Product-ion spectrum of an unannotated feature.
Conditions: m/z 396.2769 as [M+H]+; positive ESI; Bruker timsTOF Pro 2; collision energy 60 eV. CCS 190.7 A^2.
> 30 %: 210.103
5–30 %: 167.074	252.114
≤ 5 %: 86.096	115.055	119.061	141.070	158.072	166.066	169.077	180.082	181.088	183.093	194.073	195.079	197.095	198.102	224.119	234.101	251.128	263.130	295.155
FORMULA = C23H33N5O
SMILES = Cc1nc2c3ccccc3nn2c(C)c1CCC(=O)NCCN(C(C)C)C(C)C
